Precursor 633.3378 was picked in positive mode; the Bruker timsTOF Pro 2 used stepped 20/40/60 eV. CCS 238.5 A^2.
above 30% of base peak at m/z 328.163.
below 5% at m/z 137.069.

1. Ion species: [2M+Na]+
2. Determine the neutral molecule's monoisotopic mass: 305.1739
3. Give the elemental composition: C16H23N3O3
4. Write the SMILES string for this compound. COc1ccc(C)cc1C(C)NC(=O)N1CCC(C(N)=O)C1
